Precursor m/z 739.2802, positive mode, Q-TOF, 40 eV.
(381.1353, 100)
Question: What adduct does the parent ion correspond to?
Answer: [2M+Na]+
Question: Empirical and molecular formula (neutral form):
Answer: C20H23ClN2O2
Question: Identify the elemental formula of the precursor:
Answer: C40H46Cl2N4NaO4+
